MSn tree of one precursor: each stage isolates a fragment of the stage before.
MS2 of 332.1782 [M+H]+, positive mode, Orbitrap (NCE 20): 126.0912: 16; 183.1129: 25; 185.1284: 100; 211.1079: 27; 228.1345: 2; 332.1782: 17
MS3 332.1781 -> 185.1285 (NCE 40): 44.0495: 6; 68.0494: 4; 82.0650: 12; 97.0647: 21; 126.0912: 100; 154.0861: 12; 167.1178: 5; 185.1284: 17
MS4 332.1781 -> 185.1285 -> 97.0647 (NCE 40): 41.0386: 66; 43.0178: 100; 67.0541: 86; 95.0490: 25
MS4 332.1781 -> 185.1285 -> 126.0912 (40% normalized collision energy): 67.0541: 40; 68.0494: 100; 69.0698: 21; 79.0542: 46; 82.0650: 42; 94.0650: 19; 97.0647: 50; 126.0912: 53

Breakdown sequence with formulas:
C15H24F2N3O3+ -(C6H7F2NO)-> C9H17N2O2+ -(C3H8N2O)-> C6H9O+
C15H24F2N3O3+ -(C6H7F2NO)-> C9H17N2O2+ -(C2H5NO)-> C7H12NO+
What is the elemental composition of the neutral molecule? C15H23F2N3O3. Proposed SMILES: CNC(=O)C12CCOCC1CN(C(=O)NC1CCC(F)(F)C1)C2.
